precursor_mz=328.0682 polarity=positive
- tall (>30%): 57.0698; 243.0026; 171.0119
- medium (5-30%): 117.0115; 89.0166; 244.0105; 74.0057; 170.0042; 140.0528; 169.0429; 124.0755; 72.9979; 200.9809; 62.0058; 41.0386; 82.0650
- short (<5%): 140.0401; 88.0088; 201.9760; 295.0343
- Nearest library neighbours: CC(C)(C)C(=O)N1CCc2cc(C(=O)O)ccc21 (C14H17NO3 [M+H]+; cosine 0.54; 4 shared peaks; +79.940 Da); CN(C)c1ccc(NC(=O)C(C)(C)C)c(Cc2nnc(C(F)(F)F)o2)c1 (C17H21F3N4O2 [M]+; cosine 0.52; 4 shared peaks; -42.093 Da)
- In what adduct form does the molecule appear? [M+H]+
- Monoisotopic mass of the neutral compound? 327.0608
- Suggest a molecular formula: C14H15ClFN3OS
- Assign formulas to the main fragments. 244.0105 C9H8ClFN3S+, 169.0429 C7H9N2OS+, 140.0528 C7H10NS+, 57.0698 C4H9+, 41.0386 C3H5+
- Motif-indicating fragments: 57.0698 = butyl cation
- Give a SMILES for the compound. CC(C)(C)C(=O)c1sc(Nc2ccc(F)c(Cl)c2)nc1N
- Which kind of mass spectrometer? Orbitrap ID-X
- Energy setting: 60% (normalized)
